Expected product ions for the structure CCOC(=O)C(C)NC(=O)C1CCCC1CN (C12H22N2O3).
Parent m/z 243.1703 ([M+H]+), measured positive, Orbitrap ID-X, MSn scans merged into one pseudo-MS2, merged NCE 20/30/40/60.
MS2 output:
Big peaks (over 30%): [44.049; 81.070; 109.065; 118.086; 126.091; 152.107; 226.144]
Mid-size peaks (5 to 30%): [42.034; 44.013; 53.039; 70.029; 79.054; 243.171]
Small peaks (up to 5%): [41.039; 55.054; 95.049; 109.101; 116.071; 225.160]
